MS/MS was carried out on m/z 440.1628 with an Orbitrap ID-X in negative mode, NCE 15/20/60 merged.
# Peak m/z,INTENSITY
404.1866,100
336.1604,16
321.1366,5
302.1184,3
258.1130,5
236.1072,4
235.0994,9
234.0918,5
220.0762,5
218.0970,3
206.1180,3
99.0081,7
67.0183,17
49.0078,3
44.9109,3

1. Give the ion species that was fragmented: [M+Cl]-
2. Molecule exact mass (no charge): 405.1940
3. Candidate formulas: C17H31N3O6S (+0.1 ppm), C15H25F2N7O4 (-0.5 ppm), C25H27NO4 (-1.5 ppm), C11H32N7O5PS (+2.7 ppm); 46 CHNOPSFCl formulas within 5 ppm
4. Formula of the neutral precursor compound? C25H27NO4
5. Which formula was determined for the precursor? C25H27ClNO4-
6. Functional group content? ester, ketone, benzene ring, furan
7. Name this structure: butyl 4-(furan-2-yl)-2-methyl-5-oxo-7-phenyl-1,4,5,6,7,8-hexahydroquinoline-3-carboxylate
8. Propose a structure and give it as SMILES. C1(C(=O)OCCCC)=C(C)NC2=C(C(=O)CC(c3ccccc3)C2)C1c1ccco1
